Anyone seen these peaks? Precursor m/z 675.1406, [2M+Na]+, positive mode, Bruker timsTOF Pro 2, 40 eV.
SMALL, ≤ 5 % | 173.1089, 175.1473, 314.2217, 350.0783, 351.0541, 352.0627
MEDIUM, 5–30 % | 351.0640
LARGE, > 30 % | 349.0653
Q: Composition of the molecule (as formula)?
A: C14H18N2O3S2
Q: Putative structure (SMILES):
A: CCOc1ccc(S(=O)(=O)NCc2nc(C)cs2)c(C)c1
